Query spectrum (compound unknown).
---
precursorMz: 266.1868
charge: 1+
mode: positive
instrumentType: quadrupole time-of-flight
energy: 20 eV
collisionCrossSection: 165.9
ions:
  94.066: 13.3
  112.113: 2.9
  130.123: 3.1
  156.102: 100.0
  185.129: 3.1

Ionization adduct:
[M+H]+
Neutral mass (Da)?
265.1790
Assigned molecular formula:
C14H23N3O2
Unsaturation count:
5
What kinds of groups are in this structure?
alcohol; urea; pyrrolidine
SMILES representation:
CCC1(CO)CCCN1C(=O)NCc1cccn1C
